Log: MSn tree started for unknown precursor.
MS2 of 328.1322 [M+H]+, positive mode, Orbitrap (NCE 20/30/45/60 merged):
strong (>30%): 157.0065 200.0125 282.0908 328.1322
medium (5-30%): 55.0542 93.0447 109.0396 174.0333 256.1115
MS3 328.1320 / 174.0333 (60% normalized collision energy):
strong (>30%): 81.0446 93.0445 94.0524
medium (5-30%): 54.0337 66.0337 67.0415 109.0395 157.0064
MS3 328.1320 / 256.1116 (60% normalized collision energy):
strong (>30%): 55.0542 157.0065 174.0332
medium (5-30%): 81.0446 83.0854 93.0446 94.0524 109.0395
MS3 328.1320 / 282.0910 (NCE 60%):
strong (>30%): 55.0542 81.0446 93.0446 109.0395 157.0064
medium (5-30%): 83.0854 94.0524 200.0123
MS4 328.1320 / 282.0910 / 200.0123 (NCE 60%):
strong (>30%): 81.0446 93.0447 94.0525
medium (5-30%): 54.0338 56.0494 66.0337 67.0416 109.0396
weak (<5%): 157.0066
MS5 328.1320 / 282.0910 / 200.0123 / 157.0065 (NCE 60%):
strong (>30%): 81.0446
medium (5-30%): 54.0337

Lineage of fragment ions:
C14H22N3O4S+, minus C9H14O2 gives C5H8N3O2S+
C14H22N3O4S+, minus C3H4O2 gives C11H18N3O2S+
C14H22N3O4S+, minus C2H6O gives C12H16N3O3S+, minus C6H10 gives C6H6N3O3S+, minus CHNO gives C5H5N2O2S+
Molecular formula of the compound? C14H21N3O4S. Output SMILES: c1cncc(S(=O)(=O)NC(=O)OCC)c1NC1CCCCC1. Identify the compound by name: ethyl [4-(cyclohexylamino)-3-pyridinyl]sulfonylcarbamate.
